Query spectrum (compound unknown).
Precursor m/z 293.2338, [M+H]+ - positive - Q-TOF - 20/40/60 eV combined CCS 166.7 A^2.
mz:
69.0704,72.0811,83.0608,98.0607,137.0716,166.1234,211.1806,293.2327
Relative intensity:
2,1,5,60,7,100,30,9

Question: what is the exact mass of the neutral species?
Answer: 292.2263
Question: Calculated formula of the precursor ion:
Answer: C16H29N4O+
Question: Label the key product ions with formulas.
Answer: 211.1806 C12H23N2O+, 166.1234 C10H16NO+, 98.0607 C5H8NO+
Question: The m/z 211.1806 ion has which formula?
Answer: C12H23N2O+
Question: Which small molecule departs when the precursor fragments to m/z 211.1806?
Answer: C4H6N2
Question: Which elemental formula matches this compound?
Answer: C16H28N4O
Question: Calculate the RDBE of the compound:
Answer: 5
Question: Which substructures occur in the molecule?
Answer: amide, tertiary amine, pyrazole
Question: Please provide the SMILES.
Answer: Cc1cnn(CCC(=O)N(CCN(C)C)C2CCCC2)c1
